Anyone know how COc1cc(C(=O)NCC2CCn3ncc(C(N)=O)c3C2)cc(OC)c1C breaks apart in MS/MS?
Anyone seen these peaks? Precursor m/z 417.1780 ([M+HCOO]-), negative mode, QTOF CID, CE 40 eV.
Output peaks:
s [above 30% of base peak]: [176.0831	194.0822	371.1714]
m [5-30%]: [180.0659	248.1291	328.1664	353.1612]
w [below 5%]: [133.0772	158.0730	178.0516	339.1462]
